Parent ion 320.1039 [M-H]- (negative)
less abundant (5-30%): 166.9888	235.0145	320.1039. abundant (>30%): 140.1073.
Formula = C13H18F3N3OS
Precursor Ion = C13H17F3N3OS-
Smiles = CC(C)(C)NC(=O)C1CCN(c2nc(C(F)(F)F)cs2)C1
Instrument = Orbitrap ID-X
Collision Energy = NCE 30
